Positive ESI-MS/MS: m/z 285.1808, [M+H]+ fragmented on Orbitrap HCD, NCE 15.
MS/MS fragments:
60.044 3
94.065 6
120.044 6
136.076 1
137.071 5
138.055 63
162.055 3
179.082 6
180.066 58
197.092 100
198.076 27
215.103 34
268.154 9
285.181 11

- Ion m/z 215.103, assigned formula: C9H15N2O4+
- What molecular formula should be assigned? C14H24N2O4
- rdbe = 4
- functional_groups: carboxylic acid, amide, primary amine
- Known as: Oseltamivir acid
- Molecular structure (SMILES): CCC(CC)OC1C=C(C(=O)O)CC(N)C1NC(C)=O
